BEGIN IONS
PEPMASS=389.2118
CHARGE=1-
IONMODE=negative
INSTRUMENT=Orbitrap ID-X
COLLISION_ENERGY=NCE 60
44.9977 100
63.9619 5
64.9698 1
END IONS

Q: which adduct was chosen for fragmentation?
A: [M+HCOO]-
Q: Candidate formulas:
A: C17H32N2O3S (+0.7 ppm), C17H30ClFN4 (-2.1 ppm), C12H27F3N6O2 (-3.4 ppm), C13H31F2N4O2P (-4.9 ppm); 11 CHNOPSFCl formulas within 5 ppm
Q: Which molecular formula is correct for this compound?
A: C17H32N2O3S
Q: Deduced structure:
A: CCCCC1CCC(CNC(=O)NCC2CCS(=O)(=O)C2)CC1
